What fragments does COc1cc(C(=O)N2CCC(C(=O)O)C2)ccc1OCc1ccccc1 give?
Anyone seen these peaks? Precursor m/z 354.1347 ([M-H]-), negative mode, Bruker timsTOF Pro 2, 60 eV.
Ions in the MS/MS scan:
Masse 107.037, Int. 3 C6H5NO-
Masse 119.038, Int. 7 C7H5NO-
Masse 163.027, Int. 100 C8H5NO3-
Masse 178.049, Int. 16 C9H8NO3-
Masse 203.056, Int. 3 C11H9NO3-
Collision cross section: 197.3
